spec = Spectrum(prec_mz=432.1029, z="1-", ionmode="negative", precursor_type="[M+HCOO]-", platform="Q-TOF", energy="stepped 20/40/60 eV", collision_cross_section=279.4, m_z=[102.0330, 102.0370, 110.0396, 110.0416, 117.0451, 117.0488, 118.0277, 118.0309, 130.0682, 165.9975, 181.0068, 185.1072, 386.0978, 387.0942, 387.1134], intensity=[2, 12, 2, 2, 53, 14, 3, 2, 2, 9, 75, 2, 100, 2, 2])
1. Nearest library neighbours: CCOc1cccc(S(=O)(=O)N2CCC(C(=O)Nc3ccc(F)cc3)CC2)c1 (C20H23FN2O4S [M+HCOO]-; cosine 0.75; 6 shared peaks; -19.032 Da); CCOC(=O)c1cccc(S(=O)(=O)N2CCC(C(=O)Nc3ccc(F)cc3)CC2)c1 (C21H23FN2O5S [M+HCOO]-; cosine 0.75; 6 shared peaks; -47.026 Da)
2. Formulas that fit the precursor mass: C16H23Cl2N5S (-1.1 ppm), C19H18FN3O3S (-1.5 ppm), C15H14FN9OS (+5.4 ppm), C13H20F3N3O5S (-7.4 ppm); 144 CHNOPSFCl formulas within 10 ppm
3. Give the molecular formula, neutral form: C19H18FN3O3S
4. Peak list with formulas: 386.0978 C19H17FN3O3S-, 181.0068 C7H5N2O2S-
5. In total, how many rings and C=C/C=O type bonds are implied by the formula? 12
6. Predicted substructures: amide, nitrile, sulfonamide, benzene ring, piperidine, aryl fluoride
7. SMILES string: N#Cc1ccc(S(=O)(=O)N2CCC(C(=O)Nc3ccc(F)cc3)CC2)cc1
